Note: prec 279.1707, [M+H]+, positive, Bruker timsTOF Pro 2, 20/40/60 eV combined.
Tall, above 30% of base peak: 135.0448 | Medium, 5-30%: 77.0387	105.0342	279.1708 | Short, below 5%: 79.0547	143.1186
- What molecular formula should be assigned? C15H22N2O3
- Inferred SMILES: COCCN1CCN(Cc2ccc3c(c2)OCO3)CC1
